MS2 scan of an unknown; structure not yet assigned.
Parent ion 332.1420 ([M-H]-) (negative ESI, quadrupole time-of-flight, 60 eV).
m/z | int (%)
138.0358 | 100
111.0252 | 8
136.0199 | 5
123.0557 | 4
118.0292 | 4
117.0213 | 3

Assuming [M-H]-, subtracting the adduct gives 332.1420 + 1.0073 = 333.1493 Da for the neutral.
Taking C17H20FN3O3 from the 47 candidates at 10 ppm (+1.2 ppm error, RDBE 9).
Identify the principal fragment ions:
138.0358 C7H5FNO-, loss of C10H14N2O2
136.0199 C7H3FNO-, loss of C10H16N2O2
123.0557 C6H7N2O-, loss of C11H12FNO2
118.0292 C7H4NO-, loss of C10H15FN2O2
111.0252 C6H4FO-, loss of C11H15N3O2
Substructures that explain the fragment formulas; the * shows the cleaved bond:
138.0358 *NCc1ccc(O*)c(F)c1
136.0199 *NCc1ccc(O*)c(F)c1
123.0557 *c1nc(C)c(C)[nH]c1=O
111.0252 *Oc1ccc(*)cc1F
Everything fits N-{[3-fluoro-4-(propan-2-yloxy)phenyl]methyl}-5,6-dimethyl-3-oxo-3,4-dihydropyrazine-2-carboxamide, C17H20FN3O3, SMILES O(c1ccc(CNC(=O)c2nc(C)c(C)[nH]c2=O)cc1F)C(C)C.
